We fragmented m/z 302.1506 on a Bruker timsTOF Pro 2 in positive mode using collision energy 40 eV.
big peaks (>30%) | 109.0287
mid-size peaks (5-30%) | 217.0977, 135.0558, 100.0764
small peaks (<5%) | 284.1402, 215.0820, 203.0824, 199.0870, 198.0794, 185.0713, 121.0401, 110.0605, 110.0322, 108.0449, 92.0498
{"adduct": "[M+H]+", "neutral_mass": "301.1426", "precursor_ion": "C16H20N3O3+", "fragments": "217.0977 C12H13N2O2+; 185.0713 C11H9N2O+; 135.0558 C7H7N2O+; 109.0287 C6H5O2+; 100.0764 C5H10NO+", "diagnostic_ions": "100.0764 = methylene-morpholinium", "formula": "C16H19N3O3", "rdbe": "9", "groups": "amide, tertiary amine, pyridine, morpholine, furan", "smiles": "Cc1ccoc1C(=O)Nc1ccc(CN2CCOCC2)cn1"}
